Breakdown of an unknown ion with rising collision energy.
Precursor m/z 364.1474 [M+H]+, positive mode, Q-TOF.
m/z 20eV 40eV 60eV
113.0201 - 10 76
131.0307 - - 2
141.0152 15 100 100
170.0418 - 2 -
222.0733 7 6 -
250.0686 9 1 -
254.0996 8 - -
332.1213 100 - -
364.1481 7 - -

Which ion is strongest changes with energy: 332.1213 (C17H16F2N3O2+) at the low end, 141.0152 (C7H3F2O+) at the high end.
Question: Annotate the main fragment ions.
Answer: 332.1213 C17H16F2N3O2+, 141.0152 C7H3F2O+, 113.0201 C6H3F2+
Question: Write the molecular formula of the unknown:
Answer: C18H19F2N3O3
Question: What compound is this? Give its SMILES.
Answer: COC1(c2nc(C3CC3)no2)CCN(C(=O)c2cc(F)cc(F)c2)CC1
